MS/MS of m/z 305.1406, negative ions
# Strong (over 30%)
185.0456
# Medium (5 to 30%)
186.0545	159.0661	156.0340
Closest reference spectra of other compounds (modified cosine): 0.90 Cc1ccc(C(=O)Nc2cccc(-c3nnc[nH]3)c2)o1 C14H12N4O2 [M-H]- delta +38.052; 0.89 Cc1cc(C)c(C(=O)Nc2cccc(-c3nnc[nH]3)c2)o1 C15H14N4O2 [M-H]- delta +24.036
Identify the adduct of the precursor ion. [M-H]-
So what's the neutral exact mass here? 306.1481
Which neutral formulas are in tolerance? C10H19F5N4O (-0.1 ppm), C18H18N4O (-0.6 ppm), C18H26S2 (+0.9 ppm), C12H22F4O4 (+8.0 ppm), C13H24FN2O3P (-9.7 ppm); 28 CHNOPSFCl formulas within 10 ppm
Give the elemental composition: C18H18N4O
Which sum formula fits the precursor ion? C18H17N4O-
Annotated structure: Cc1ccc(C)c(CC(=O)Nc2cccc(-c3nnc[nH]3)c2)c1
Instrument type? Bruker timsTOF Pro 2
CE: 40 eV
CCS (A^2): 186.6
